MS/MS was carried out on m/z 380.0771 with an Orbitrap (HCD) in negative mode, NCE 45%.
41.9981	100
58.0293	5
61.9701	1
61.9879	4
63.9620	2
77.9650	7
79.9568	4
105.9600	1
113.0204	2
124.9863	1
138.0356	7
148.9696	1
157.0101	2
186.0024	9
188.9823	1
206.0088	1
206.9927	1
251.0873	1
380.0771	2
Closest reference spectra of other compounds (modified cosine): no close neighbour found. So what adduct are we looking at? [M-H]-. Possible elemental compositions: C18H17F2NO4S (-0.7 ppm), C11H17FN5O7P (-1.5 ppm), C14H24NO5PS2 (+2.7 ppm), C11H20ClF3N3O4P (+3.1 ppm), C11H14F3N7O3S (+3.4 ppm); 77 CHNOPSFCl formulas within 5 ppm. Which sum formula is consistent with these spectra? C18H17F2NO4S. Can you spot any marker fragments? 41.9981 = cyanate. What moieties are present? amide, sulfonamide, benzene ring, aryl fluoride. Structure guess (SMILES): c1ccc(F)c(F)c1CS(=O)(=O)NC(=O)CC1OCCc2ccccc21.
